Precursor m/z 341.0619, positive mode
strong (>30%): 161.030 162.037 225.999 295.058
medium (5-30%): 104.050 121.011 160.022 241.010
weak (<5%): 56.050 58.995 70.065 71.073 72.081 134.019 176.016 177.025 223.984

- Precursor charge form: [M+H]+
- Neutral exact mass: 340.0551
- Candidate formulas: C14H16N2O4S2 (-1.5 ppm), C22H9FO3 (+3.1 ppm), C11H17FN2O5S2 (-4.9 ppm); 60 CHNOPSFCl formulas within 5 ppm
- So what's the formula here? C14H16N2O4S2
- Give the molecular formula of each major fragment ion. 295.058 C13H15N2O2S2+, 241.010 C9H9N2O2S2+, 225.999 C9H8NO2S2+, 162.037 C9H8NS+, 161.030 C9H7NS+, 160.022 C9H6NS+, 71.073 C4H9N+, 70.065 C4H8N+
- Report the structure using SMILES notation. CC(C)C(NS(=O)(=O)c1cnc(-c2ccccc2)s1)C(=O)O
- Which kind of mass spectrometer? Orbitrap ID-X
- Collision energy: NCE 45%
